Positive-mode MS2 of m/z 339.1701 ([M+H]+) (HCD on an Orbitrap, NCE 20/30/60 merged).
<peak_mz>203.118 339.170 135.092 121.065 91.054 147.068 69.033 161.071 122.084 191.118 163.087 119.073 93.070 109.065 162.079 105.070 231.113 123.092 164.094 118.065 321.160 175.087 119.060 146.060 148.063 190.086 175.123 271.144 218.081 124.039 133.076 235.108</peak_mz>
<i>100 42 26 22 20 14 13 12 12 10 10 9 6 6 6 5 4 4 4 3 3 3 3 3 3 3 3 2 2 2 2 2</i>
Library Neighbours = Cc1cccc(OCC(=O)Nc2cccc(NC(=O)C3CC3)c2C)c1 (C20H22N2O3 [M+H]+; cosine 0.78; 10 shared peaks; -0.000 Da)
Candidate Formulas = C20H22N2O3 (-0.6 ppm), C11H24FN6O3P (-1.0 ppm), C8H22F4N8S (+1.2 ppm), C13H22N8OS (-2.7 ppm), C14H28Cl2N4O (-3.5 ppm); 21 CHNOPSFCl formulas within 5 ppm
Formula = C20H22N2O3
Smiles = Cc1ccc(NC(=O)COc2ccccc2C)cc1NC(=O)C1CC1
